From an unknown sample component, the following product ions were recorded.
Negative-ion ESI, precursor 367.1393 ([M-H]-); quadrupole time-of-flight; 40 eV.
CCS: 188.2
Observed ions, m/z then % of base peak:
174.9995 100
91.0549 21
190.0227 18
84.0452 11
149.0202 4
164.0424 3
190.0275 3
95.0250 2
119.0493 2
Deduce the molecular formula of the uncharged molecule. C17H19F3N4O2. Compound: 2-benzyl-N-[1-methyl-3-(trifluoromethyl)-1H-pyrazol-4-yl]morpholine-4-carboxamide. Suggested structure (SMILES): C1COC(Cc2ccccc2)CN1C(=O)Nc1cn(C)nc1C(F)(F)F.
